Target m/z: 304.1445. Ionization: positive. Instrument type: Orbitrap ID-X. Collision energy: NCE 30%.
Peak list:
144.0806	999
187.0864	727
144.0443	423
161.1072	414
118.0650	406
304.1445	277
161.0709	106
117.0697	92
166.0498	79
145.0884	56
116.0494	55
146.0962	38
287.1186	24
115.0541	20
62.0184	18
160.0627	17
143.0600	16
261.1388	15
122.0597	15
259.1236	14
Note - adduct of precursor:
[M+H]+
What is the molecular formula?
C19H17N3O
Annotated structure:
O=C(NN=C1CCCc2ccccc21)c1c[nH]c2ccccc12
